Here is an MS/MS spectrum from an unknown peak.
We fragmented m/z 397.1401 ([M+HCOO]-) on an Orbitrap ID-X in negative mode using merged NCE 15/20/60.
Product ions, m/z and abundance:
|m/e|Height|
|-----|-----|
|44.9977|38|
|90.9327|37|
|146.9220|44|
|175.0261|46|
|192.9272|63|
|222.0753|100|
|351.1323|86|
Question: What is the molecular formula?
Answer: C20H20N2O4
Question: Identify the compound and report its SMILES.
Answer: COC(=O)C(Cc1c[nH]c2ccccc12)NC(=O)c1ccccc1OC
